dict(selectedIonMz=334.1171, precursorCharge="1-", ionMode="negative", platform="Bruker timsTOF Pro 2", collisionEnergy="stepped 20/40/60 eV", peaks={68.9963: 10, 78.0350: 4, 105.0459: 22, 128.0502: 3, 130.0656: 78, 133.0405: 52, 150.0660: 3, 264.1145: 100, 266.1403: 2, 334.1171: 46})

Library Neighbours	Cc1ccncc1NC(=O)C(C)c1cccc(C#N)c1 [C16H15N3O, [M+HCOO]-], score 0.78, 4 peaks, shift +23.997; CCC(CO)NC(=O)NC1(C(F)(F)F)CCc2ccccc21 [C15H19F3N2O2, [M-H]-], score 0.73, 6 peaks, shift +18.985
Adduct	[M-H]-
Formula	C17H16F3N3O
Fragments	264.1145 C16H14N3O-; 133.0405 C7H5N2O-; 130.0656 C9H8N-
Groups	urea, benzene ring, pyridine, trifluoromethyl
Smiles	O=C(NCc1cccnc1)NC1(C(F)(F)F)CCc2ccccc21
